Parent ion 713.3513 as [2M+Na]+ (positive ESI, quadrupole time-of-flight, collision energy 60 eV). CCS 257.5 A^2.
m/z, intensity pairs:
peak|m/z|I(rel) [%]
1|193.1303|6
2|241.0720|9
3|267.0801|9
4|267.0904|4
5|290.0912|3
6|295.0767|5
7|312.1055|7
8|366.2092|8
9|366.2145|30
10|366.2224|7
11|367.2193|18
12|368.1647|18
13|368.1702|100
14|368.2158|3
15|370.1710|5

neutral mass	345.1801
formula	C17H23N5O3
fragments	368.1702 C17H23N5NaO3+, 241.0720 C12H9N4O2+
groups	amide; lactam; benzene ring
smiles	C1(=O)C(C)NC(C(=O)NCC(=O)NC(C)(C)C)=NN1c1ccccc1
